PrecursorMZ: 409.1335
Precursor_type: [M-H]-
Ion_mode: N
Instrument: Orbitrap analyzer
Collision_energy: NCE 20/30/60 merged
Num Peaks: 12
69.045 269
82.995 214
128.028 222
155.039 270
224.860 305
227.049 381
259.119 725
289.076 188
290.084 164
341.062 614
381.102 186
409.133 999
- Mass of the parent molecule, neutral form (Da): 410.1413
- Peak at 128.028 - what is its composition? C4H6N3S-
- Proposed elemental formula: C21H22N4O3S
- Structure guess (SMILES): CCn1c(CNC(=O)c2ccc(OC)cc2)nnc1SCC(=O)c1ccccc1
